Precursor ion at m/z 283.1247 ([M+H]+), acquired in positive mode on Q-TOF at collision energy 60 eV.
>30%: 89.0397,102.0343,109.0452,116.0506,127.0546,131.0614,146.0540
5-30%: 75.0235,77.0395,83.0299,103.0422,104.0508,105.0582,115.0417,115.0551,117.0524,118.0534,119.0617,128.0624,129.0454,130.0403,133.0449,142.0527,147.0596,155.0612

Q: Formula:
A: C17H15FN2O
Q: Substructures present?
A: alcohol; aniline nitrogen; nitrile; benzene ring; pyrrolidine; aryl fluoride
Q: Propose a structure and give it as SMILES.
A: N#Cc1ccc(N2CC(O)CC2c2ccc(F)cc2)cc1
